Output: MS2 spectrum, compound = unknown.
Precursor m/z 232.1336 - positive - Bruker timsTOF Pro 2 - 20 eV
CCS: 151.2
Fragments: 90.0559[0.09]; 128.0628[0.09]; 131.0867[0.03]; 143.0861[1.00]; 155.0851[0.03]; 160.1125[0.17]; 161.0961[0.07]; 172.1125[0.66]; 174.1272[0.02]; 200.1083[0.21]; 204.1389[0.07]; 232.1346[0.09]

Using [M+H-CH3OH]+, the arithmetic 232.1336 + 31.0189 gives 263.1525 Da for M.
Note: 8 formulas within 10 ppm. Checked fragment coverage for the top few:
C15H21NO3 +1.5 ppm, 100%
C9H22N5O2P +5.4 ppm, 96%
C8H18FN7O2 +7.4 ppm, 96%
Only C15H21NO3 explains m/z 90.0559, assigning it to C3H8NO2+; C9H22N5O2P does not.
Chosen: C15H21NO3. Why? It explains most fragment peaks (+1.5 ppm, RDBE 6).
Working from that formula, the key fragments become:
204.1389 C13H18NO+, loss of carbon monoxide (CO)
200.1083 C13H14NO+, loss of methanol (CH4O)
172.1125 C12H14N+, loss of C2H4O2
160.1125 C11H14N+, loss of C3H4O2
143.0861 C11H11+, loss of C3H7NO2
128.0628 C10H8+, loss of C4H10NO2
90.0559 C3H8NO2+, loss of C11H10
Likely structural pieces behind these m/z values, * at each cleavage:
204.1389 *C(*)C(=O)NC1c2ccccc2CCC1C
200.1083 *C(*)C(=O)NC1c2ccccc2CCC1C
160.1125 *NC1c2ccccc2CCC1C
143.0861 *C1c2ccccc2CCC1C
All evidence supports C15H21NO3 with the connectivity COC(OC)C(=O)NC1c2ccccc2CCC1C.
